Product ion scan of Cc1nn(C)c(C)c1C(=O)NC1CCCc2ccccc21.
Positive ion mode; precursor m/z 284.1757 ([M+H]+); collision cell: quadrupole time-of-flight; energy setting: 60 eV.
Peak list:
s, > 30 %: 91.055 [C7H7+], 111.092 [C6H11N2+]. m, 5–30 %: 95.061 [C5H7N2+], 96.069 [C5H8N2+], 115.055 [C9H7+], 116.063 [C9H8+], 131.086 [C10H11+], 137.072 [C7H9N2O+].
Collision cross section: 173.3
